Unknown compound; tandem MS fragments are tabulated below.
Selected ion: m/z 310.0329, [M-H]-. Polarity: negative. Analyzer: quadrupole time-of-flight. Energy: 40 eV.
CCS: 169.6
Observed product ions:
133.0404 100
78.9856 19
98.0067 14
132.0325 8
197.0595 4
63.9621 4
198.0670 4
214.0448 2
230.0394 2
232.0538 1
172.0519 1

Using [M-H]-, the arithmetic 310.0329 + 1.0073 gives 311.0402 Da for M.
Formula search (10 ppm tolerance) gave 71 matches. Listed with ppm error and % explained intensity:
C12H13N3O3S2 +1.1 ppm, 100%
C9H14FN3O4S2 -2.6 ppm, 99%
C7H8F3N7O2S -3.4 ppm, 100%
C8H17F3NO2PS2 +3.6 ppm, 100%
C8H12F2N5O2PS -5.0 ppm, 100%
Result: C12H13N3O3S2 (+1.1 ppm, RDBE 8). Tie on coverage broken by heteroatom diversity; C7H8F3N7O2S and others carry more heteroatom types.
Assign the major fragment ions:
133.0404 C7H5N2O-, loss of C5H7NO2S2
132.0325 C7H4N2O-, loss of C5H8NO2S2
98.0067 C4H4NS-, loss of C8H8N2O3S
78.9856 CH3O2S-, loss of C11H9N3OS
63.9621 O2S-, loss of C12H12N3OS
Substructures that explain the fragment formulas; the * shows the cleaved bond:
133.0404 *Nc1ccccc1NC(*)=O
132.0325 *Nc1ccccc1NC(*)=O
98.0067 *c1cnc(C)s1
78.9856 *S(C)(=O)=O
The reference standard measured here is N-(2-methanesulfonamidophenyl)-2-methyl-1,3-thiazole-5-carboxamide, C12H13N3O3S2, Cc1ncc(C(=O)Nc2ccccc2NS(C)(=O)=O)s1.
